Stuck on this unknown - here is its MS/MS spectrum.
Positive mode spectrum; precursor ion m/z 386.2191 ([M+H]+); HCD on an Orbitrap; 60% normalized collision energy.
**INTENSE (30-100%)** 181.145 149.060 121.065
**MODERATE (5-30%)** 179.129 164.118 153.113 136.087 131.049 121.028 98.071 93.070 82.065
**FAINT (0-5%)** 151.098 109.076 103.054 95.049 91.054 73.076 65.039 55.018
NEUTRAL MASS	385.2114
PRECURSOR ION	C20H28N5O3+
FRAGMENTS	181.145 C9H17N4+; 179.129 C9H15N4+; 164.118 C9H14N3+; 149.060 C9H9O2+; 121.065 C8H9O+; 121.028 C7H5O2+; 98.071 C4H8N3+; 82.065 C5H8N+
FORMULA	C20H27N5O3
RDBE	10
GROUPS	amide; benzene ring; piperidine
SMILES	CCOc1ccccc1C(=O)NCC(=O)N1CCC(c2nncn2CC)CC1
